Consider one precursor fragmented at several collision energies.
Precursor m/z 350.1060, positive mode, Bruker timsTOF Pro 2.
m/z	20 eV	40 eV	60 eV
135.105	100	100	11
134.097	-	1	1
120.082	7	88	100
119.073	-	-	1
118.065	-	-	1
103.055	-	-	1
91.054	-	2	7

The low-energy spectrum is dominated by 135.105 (C9H13N+), the high-energy spectrum by 120.082 (C8H10N+).
1. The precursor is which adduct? [M+H]+
2. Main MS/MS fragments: 135.105 C9H13N+; 120.082 C8H10N+
3. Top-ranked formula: C17H19NO5S
4. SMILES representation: c1ccc(CC)c(N(C)S(=O)(=O)c2ccc(OCC(=O)O)cc2)c1
